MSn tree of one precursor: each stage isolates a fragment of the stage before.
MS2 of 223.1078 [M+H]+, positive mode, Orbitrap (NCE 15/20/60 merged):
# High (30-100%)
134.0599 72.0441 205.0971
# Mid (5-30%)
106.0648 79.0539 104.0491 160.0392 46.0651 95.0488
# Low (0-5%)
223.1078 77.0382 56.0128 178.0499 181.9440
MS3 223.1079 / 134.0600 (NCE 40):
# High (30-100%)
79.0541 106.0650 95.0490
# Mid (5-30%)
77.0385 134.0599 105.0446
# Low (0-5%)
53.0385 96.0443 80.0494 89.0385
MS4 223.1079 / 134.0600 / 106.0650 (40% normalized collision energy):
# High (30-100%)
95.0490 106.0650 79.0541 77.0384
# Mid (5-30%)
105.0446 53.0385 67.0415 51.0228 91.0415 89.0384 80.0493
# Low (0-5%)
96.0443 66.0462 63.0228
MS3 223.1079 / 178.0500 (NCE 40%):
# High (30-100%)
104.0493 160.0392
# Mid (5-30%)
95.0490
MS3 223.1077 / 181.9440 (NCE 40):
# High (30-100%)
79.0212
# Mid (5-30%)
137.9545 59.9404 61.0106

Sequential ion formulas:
C11H15N2O3+, minus C3H7NO2 gives C8H8NO+, minus CO gives C7H8N+
C11H15N2O3+, minus C2H7N gives C9H8NO3+
Question: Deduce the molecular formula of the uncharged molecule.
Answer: C11H14N2O3
Question: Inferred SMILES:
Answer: Cc1ccc(NC(=O)N(C)C)c(C(=O)O)c1
